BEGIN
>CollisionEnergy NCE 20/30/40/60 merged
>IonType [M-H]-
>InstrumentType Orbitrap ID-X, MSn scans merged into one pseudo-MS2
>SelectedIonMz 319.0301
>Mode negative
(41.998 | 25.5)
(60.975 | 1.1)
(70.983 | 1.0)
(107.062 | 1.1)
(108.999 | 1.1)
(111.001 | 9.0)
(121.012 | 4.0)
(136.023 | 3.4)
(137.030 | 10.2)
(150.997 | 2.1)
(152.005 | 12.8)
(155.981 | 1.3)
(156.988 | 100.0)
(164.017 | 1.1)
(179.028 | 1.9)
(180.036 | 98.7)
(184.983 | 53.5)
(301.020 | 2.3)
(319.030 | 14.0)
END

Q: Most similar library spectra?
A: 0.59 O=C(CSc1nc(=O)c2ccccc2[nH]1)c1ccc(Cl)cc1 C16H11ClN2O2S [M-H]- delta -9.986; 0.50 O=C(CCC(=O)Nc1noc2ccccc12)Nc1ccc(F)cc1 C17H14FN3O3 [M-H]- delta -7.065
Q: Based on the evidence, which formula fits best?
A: C15H13ClN2O2S
Q: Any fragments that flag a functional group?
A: 41.998 = cyanate
Q: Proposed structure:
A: O=C(CSc1nc(=O)[nH]c2c1CCC2)c1ccc(Cl)cc1
